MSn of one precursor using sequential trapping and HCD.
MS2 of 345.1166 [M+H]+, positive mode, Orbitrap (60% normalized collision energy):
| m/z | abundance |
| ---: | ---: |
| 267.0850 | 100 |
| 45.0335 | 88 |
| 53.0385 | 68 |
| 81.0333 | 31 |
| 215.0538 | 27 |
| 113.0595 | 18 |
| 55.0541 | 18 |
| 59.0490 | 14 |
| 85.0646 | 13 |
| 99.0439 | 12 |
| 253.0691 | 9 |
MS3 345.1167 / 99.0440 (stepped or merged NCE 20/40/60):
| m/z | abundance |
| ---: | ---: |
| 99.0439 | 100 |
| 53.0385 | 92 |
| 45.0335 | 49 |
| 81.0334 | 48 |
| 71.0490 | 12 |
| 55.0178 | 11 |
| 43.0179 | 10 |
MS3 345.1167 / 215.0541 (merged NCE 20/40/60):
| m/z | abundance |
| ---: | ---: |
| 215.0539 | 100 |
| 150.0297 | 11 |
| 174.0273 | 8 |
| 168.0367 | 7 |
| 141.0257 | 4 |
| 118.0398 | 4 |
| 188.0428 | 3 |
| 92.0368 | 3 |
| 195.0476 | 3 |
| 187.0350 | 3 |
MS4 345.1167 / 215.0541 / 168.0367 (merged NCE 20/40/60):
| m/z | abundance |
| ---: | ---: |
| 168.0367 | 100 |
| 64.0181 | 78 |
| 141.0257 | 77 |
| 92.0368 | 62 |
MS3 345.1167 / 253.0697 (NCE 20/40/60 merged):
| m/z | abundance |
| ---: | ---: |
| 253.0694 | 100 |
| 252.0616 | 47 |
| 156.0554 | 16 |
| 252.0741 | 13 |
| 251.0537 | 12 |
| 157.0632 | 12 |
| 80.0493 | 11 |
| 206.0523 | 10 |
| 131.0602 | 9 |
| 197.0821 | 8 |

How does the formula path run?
C14H16F3N4O3+, minus C9H9F3N4O gives C5H7O2+
C14H16F3N4O3+, minus C6H10O3 gives C8H6F3N4+, minus CH2FN gives C7H4F2N3+
C14H16F3N4O3+, minus C3H8O3 gives C11H8F3N4+
formula: C14H15F3N4O3
smiles: COCC1(C(=O)O)CCN(c2nccn3nc(C(F)(F)F)cc23)C1
name: 3-(methoxymethyl)-1-[2-(trifluoromethyl)pyrazolo[1,5-a]pyrazin-4-yl]pyrrolidine-3-carboxylic acid
